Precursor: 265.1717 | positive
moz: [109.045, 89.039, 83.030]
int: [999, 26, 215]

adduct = [M+H]+
formula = C15H21FN2O
fragments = 109.045 C7H6F+
diagnostic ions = 109.045 = fluorobenzyl
groups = lactam, secondary amine, benzene ring, aryl fluoride
smiles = c1ccc(F)c(C(CC)NC2CCC(=O)N(C)C2)c1
instrument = Bruker timsTOF Pro 2
collision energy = 60 eV
ccs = 161.9
